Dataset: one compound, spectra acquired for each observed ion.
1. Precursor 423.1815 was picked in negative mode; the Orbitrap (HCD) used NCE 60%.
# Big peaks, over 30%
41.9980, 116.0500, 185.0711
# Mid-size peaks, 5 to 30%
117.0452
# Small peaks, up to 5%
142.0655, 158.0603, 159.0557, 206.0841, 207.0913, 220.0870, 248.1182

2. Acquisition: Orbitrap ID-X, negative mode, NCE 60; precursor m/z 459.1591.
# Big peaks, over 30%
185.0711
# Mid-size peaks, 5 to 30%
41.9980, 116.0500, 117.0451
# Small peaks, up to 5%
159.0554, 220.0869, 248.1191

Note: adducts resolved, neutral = 424.1888 from 423.1815 as [M-H]-, 424.1897 from 459.1591 as [M+Cl]-.
- Proposed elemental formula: C26H24N4O2
- Fragment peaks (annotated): from the [M+Cl]- precursor, 185.0711 C11H9N2O-, 116.0500 C8H6N-, 41.9980 CNO-
- Candidate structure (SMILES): COCCn1c(C(=O)NC(c2ccccc2)c2nc3ccccc3[nH]2)cc2ccccc21
